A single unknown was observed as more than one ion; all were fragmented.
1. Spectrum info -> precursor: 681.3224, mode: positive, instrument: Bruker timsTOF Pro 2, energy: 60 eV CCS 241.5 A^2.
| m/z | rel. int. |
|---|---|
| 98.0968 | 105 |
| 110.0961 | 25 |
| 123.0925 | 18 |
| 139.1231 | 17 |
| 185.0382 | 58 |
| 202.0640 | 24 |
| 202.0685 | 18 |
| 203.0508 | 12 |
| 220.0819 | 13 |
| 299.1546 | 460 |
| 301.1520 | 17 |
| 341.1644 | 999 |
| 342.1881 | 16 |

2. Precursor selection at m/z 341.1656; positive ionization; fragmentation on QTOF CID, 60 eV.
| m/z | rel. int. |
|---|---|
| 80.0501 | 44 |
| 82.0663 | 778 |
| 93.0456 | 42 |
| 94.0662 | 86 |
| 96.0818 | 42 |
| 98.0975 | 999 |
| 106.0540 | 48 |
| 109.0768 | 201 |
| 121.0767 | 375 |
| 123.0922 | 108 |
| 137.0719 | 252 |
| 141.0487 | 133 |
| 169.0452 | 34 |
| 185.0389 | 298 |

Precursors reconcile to 340.1576 from 681.3224 as [2M+H]+; 340.1583 from 341.1656 as [M+H]+.
formula: C15H24N4O3S
fragments: from the [M+H]+ precursor, 137.0719 C7H9N2O+; 121.0767 C7H9N2+; 109.0768 C6H9N2+; 98.0975 C6H12N+; 82.0663 C5H8N+
smiles: CC(=O)N1CCC(CNS(=O)(=O)c2cn3c(n2)CCCC3)CC1
